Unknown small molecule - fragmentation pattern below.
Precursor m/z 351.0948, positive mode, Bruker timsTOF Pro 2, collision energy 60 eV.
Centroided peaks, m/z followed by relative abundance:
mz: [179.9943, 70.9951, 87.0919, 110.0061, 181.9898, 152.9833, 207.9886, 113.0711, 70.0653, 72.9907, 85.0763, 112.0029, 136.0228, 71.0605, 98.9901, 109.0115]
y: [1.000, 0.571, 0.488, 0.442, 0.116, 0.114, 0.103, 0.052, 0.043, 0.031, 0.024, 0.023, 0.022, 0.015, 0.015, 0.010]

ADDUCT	[M+H]+
NEUTRAL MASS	350.0871
FRAGMENTS	207.9886 C9H6NOS2+, 179.9943 C8H6NS2+, 113.0711 C5H9N2O+, 110.0061 C5H4NS+, 87.0919 C4H11N2+
FORMULA	C15H18N4O2S2
SMILES	CNC(=O)N1CCN(C(=O)Cc2csc(-c3ccsc3)n2)CC1
